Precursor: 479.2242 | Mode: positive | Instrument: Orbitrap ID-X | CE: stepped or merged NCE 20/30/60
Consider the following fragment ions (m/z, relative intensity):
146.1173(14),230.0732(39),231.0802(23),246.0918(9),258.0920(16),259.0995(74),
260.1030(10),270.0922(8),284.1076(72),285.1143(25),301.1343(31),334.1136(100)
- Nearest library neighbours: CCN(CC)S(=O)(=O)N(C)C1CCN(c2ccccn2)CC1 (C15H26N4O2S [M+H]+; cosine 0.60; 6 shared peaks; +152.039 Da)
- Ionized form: [M]+
- Formula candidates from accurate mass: C35H29NO (-0.3 ppm), C27H33N3O3S (+1.0 ppm), C16H36ClF2N7O3S (-2.0 ppm), C20H37ClF3NO6 (-2.9 ppm), C21H34N7O2PS (+3.2 ppm); 98 CHNOPSFCl formulas within 5 ppm
- Determine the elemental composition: C27H33N3O3S
- Structural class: Amino acids, peptides, and analogues
- Functional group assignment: ester; amide; methoxy; primary amine; aniline nitrogen; thiol; benzene ring
- Give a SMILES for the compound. COC(=O)C(CC(C)C)NC(=O)c1ccc(NCC(N)CS)cc1-c1cccc2ccccc12
